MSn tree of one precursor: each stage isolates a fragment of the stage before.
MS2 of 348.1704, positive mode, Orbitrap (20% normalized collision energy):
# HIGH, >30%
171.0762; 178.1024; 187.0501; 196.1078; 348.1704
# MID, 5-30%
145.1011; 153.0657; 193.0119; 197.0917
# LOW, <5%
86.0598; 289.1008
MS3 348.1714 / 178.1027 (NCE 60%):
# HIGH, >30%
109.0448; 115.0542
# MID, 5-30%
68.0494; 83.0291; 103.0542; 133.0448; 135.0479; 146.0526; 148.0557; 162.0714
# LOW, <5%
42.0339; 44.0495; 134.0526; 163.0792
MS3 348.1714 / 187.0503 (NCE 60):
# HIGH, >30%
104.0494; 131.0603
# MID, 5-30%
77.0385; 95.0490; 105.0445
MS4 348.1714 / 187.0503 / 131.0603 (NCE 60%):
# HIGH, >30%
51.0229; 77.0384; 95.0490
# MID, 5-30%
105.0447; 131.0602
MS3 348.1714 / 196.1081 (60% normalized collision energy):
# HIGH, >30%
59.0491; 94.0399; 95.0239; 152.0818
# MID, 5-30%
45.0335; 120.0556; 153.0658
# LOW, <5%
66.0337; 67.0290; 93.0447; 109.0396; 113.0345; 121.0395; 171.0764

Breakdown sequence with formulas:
C18H23FN3O3+, minus C7H10N2O3 gives C11H13FN+
C18H23FN3O3+, minus C8H16FNO gives C10H7N2O2+, minus C2O2 gives C8H7N2+
C18H23FN3O3+, minus C9H9FO gives C9H14N3O2+
adduct	[M+H]+
formula	C18H22FN3O3
smiles	COCCn1ccc(C(=O)N2CCOC(c3cccc(F)c3)C2C)n1
